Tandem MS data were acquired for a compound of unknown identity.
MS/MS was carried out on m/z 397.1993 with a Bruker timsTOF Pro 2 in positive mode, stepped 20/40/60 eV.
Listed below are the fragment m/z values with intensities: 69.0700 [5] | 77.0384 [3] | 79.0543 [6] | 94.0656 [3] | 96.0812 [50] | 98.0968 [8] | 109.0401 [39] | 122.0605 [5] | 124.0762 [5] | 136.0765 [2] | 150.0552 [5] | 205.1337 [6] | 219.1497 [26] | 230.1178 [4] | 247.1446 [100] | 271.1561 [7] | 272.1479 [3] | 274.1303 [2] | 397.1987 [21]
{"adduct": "[M+H]+", "fragments": "247.1446 C14H19N2O2+; 109.0401 C5H5N2O+; 96.0812 C6H10N+", "formula": "C20H24N6O3", "rdbe": "12", "groups": "amide, pyrazole", "smiles": "Cn1cc(-c2nc(C3CCCCCN3C(=O)c3noc4c3CCCC4)no2)cn1"}
